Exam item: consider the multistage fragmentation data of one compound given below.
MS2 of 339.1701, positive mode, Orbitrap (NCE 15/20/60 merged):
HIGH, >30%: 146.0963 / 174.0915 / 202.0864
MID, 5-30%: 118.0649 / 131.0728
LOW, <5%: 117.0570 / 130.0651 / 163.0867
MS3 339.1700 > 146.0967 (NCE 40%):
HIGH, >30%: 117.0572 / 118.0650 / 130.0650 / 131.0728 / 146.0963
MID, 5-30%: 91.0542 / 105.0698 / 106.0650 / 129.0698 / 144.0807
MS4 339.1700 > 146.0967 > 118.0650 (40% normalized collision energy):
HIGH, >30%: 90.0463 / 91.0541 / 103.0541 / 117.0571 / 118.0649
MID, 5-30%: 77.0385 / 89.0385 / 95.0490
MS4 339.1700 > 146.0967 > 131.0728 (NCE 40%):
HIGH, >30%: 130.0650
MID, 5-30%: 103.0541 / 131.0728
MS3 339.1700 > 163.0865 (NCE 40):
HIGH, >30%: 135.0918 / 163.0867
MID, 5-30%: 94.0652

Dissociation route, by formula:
C20H23N2O3+ -(C10H11NO3)-> C10H12N+ -(C2H4)-> C8H8N+
C20H23N2O3+ -(C10H11NO3)-> C10H12N+ -(CH3)-> C9H9N+
C20H23N2O3+ -(C11H12O2)-> C9H11N2O+
{"adduct": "[M+H]+", "formula": "C20H22N2O3", "smiles": "O=C(CN1C(=O)CCCc2ccccc21)NCCOc1ccccc1"}
